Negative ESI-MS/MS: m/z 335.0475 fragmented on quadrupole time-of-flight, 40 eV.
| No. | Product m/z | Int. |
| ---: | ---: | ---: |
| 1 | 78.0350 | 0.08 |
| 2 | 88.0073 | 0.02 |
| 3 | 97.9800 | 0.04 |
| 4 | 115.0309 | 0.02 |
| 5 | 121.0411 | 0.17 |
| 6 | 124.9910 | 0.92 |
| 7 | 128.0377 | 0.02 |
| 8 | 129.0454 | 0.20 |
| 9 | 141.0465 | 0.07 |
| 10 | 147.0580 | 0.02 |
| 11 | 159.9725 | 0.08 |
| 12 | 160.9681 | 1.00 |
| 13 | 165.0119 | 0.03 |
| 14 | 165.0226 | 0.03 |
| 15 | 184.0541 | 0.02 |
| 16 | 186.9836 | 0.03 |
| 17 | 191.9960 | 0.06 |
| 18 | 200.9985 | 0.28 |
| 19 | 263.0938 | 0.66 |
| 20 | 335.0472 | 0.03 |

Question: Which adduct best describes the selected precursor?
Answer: [M-H]-
Question: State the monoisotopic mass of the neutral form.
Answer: 336.0545
Question: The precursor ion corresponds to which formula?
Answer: C15H13Cl2N4O-
Question: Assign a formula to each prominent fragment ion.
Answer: 263.0938 C15H11N4O-, 160.9681 C5H3Cl2N2-, 124.9910 C5H2ClN2-
Question: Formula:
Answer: C15H14Cl2N4O
Question: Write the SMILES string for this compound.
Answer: O=C(c1cccnc1)N1CCC(Nc2ncc(Cl)cc2Cl)C1
Question: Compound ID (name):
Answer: 3,5-dichloro-N-[1-(pyridine-3-carbonyl)pyrrolidin-3-yl]pyridin-2-amine
